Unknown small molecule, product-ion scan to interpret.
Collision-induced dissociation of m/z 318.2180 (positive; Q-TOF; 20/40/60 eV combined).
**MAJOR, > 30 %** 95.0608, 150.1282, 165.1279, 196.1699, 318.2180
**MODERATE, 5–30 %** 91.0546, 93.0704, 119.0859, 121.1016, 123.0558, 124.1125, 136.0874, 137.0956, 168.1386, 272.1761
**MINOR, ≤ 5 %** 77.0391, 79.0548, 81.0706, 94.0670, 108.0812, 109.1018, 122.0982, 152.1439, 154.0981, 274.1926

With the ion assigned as [M+H-CH3OH]+, the free molecule has mass 318.2180 + 31.0189 = 349.2369.
Against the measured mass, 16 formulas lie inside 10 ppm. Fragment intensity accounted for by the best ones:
C19H31N3O3 +1.1 ppm, 97%
C13H32N7O2P +4.1 ppm, 97%
C12H28FN9O2 +5.6 ppm, 86%
Fragment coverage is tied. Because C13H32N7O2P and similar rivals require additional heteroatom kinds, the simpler C19H31N3O3 is chosen (+1.1 ppm; RDBE 6).
So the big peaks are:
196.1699 C12H22NO+, loss of C6H6N2O
165.1279 C11H17O+, loss of C7H11N3O
150.1282 C10H16N+, loss of C8H12N2O2
137.0956 C9H13O+, loss of C9H15N3O
136.0874 C7H10N3+, loss of C11H18O2
95.0608 C5H7N2+, loss of C13H21NO2
91.0546 C7H7+, loss of C11H21N3O2
These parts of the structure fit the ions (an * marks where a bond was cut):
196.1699 *N(C)C1CC(OCC)C12CCCCC2
165.1279 *C1CC(OCC)C12CCCCC2
150.1282 *C1CC(N(*)C)C12CCCCC2
137.0956 *OC1CC(*)C12CCCCC2
Final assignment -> N-{3-ethoxyspiro[3.5]nonan-1-yl}-2-methoxy-N-methyl-2-(1-methyl-1H-pyrazol-4-yl)acetamide, C19H31N3O3, CCOC1CC(N(C)C(=O)C(OC)c2cnn(C)c2)C12CCCCC2
